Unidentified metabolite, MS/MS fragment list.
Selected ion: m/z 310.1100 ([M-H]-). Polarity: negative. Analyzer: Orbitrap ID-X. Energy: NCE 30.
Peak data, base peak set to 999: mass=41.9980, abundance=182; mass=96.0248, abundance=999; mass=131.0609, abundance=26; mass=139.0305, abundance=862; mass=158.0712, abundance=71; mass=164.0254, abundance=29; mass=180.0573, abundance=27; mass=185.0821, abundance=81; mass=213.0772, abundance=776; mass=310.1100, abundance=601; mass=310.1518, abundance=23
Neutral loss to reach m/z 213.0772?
C5H4FN
Neutral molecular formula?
C16H14FN5O
How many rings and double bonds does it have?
12
What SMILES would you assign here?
Cn1cc(-c2ncccc2CNC(=O)c2cncc(F)c2)cn1
